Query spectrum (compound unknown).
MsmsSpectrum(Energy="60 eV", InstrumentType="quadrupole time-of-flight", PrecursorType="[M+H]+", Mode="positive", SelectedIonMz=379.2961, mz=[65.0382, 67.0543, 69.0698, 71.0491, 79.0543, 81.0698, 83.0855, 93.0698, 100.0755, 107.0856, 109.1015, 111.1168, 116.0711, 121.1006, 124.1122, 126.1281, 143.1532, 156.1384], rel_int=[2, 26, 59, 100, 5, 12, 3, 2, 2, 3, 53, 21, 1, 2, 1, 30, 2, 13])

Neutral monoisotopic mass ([M+H]+): 379.2961 - 1.0073 = 378.2888 Da
We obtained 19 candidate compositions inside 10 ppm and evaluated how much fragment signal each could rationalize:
C15H38N8OS -0.3 ppm, 95%
C22H38N2O3 +1.5 ppm, 99%
C16H39N6O2P +4.3 ppm, 95%
C15H35FN8O2 +5.6 ppm, 95%
C18H34N8O +8.6 ppm, 99%
C22H38N2O3 and C18H34N8O tie on the fragments. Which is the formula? C22H38N2O3 (+1.5 ppm, RDBE 5).
Identify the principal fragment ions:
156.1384 C9H18NO+, loss of C13H21NO2
126.1281 C8H16N+, loss of C14H23NO3
111.1168 C8H15+, loss of C14H24N2O3
109.1015 C8H13+, loss of C14H26N2O3
81.0698 C6H9+, loss of C16H30N2O3
79.0543 C6H7+, loss of C16H32N2O3
71.0491 C4H7O+, loss of C18H32N2O2
69.0698 C5H9+, loss of C17H30N2O3
67.0543 C5H7+, loss of C17H32N2O3
Substructure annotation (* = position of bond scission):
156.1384 *NC(=O)C1CCC(CC)CC1
111.1168 *C1CCC(CC)CC1
109.1015 *C1CCC(CC)CC1
71.0491 *C1CCCO1
This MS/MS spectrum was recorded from CCC1CCC(C(=O)NCC2CCC(CNC(=O)C3CCCO3)CC2)CC1, which has the formula C22H38N2O3.
